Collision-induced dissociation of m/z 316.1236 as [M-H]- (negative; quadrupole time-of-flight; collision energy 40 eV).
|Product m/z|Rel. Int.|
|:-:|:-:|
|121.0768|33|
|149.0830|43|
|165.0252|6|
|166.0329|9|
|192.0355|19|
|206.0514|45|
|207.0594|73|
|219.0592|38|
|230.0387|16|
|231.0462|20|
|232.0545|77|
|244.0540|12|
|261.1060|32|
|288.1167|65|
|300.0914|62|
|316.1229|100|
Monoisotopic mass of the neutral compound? 317.1310
Which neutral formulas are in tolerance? C15H19N5OS (-0.5 ppm), C16H25Cl2NO (-1.4 ppm), C10H14F3N9 (-4.9 ppm), C11H19N5O6 (-8.4 ppm); 40 CHNOPSFCl formulas within 10 ppm
Provide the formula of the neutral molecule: C15H19N5OS
Proposed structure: CC(C)c1nnc(Cc2nc3scc(C(C)C)c3c(=O)[nH]2)[nH]1
